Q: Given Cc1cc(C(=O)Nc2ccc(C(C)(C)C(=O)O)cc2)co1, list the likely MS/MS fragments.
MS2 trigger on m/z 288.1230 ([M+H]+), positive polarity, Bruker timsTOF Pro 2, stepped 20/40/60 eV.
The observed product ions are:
S (> 30 %): m/z 109.0287 [C6H5O2+], 242.1184 [C15H16NO2+], 288.1237 [C16H18NO4+]
M (5–30 %): m/z 81.0338 [C5H5O+], 83.0492 [C5H7O+], 92.0493 [C6H6N+], 135.0805 [C9H11O+], 202.0870 [C12H12NO2+], 203.0708, 206.0817 [C11H12NO3+], 260.1256
W (≤ 5 %): m/z 77.0393 [C6H5+], 91.0550, 107.0494, 107.0866 [C8H11+], 108.0441 [C6H6NO+], 115.0546 [C9H7+], 117.0708 [C9H9+], 120.0466 [C7H6NO+], 134.0979 [C9H12N+]
CCS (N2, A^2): 174.5
